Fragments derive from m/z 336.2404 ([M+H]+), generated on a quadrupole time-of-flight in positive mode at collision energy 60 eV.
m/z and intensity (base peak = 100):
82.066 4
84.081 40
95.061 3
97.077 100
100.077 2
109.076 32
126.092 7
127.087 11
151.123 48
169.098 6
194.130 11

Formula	C17H29N5O2
Fragments	151.123 C9H15N2+; 97.077 C5H9N2+; 84.081 C5H10N+
Name	N-[3-(3,5-dimethyl-1H-pyrazol-1-yl)-2-methylpropyl]-3-acetamidopiperidine-1-carboxamide
Smiles	CC(=O)NC1CCCN(C(=O)NCC(C)Cn2nc(C)cc2C)C1
